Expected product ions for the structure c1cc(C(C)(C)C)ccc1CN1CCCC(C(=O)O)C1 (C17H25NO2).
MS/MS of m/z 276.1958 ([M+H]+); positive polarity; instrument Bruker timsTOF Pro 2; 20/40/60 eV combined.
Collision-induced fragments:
91.055,"8" (C7H7+)
104.063,"3" (C8H8+)
105.070,"13"
107.086,"3"
115.055,"5" (C9H7+)
117.071,"44" (C9H9+)
119.086,"15" (C9H11+)
131.086,"3" (C10H11+)
132.094,"30" (C10H12+)
147.117,"100" (C11H15+)
276.197,"26" (C17H26NO2+)
